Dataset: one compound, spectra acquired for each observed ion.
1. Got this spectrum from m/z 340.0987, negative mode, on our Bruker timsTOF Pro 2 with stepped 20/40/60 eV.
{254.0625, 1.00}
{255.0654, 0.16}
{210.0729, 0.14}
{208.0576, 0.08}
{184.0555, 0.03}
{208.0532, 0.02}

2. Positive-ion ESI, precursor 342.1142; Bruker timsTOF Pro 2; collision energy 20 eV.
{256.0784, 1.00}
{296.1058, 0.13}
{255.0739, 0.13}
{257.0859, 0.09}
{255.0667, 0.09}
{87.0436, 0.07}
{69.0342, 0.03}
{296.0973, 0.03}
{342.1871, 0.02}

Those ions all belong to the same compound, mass 341.1060 from 340.0987 as [M-H]-; 341.1069 from 342.1142 as [M+H]+.
What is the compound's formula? C19H16FNO4
Assigned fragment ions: from the [M-H]- precursor, 254.0625 C15H9FNO2-, 210.0729 C14H9FN-, 208.0576 C14H7FN-, 184.0555 C12H7FN-
Best-matching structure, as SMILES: CC(C)(Oc1cc2c(cc1-c1cc(F)cc(C#N)c1)CCO2)C(=O)O
